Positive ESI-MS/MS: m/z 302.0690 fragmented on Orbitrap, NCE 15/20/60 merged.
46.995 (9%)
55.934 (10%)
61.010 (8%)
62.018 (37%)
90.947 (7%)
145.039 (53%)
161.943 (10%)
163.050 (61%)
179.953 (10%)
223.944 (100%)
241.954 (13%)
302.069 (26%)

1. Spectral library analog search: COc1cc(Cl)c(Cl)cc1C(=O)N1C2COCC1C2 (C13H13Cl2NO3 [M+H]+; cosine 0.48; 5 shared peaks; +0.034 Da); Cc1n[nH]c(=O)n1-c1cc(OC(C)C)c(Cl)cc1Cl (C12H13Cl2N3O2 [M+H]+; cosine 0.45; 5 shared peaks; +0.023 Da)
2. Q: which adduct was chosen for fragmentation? [M+H]+
3. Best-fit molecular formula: C15H12ClN3O2
4. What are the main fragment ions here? 145.039 C8H5N2O+
5. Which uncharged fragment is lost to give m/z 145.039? C7H8ClNO
6. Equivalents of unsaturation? 11
7. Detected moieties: amide; methoxy; benzene ring; pyrazole; aryl chloride
8. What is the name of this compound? N-(5-chloro-2-methoxyphenyl)-1H-indazole-3-carboxamide
9. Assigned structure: COc1ccc(Cl)cc1NC(=O)c1n[nH]c2ccccc12
